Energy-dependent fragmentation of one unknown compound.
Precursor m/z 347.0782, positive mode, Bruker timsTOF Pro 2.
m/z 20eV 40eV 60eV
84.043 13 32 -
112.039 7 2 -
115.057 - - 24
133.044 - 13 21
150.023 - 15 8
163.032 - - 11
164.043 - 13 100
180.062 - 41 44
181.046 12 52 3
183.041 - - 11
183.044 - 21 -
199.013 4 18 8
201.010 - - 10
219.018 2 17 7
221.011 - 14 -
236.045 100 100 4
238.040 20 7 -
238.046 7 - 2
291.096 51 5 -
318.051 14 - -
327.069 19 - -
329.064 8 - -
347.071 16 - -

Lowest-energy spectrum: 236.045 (C10H10ClF3N+) on top. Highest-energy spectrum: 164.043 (C10H6F2+) on top.
- Which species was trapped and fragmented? [M+H]+
- What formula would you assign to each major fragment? 327.069 C15H14ClF2N2O2+; 318.051 C14H12ClF3NO2+; 291.096 C15H13F2N2O2+; 236.045 C10H10ClF3N+; 219.018 C10H7ClF3+; 201.010 C12H6ClO+; 183.041 C10H6F3+; 180.062 C10H8F2N+
- Assigned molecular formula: C15H14ClF3N2O2
- Structural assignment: O=C1CC(C(=O)NC2(c3cc(C(F)(F)F)ccc3Cl)CC2)CN1
